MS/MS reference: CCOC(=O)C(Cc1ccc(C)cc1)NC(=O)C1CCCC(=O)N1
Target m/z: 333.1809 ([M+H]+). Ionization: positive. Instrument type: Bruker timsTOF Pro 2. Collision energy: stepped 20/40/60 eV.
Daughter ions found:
MINOR: 105.0704, 149.0970, 287.1401
INTERMEDIATE: 98.0601, 333.1814, 117.0701, 119.0735, 191.1069, 115.0545
DOMINANT: 134.0970, 259.1450, 208.1343
CCS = 204.4
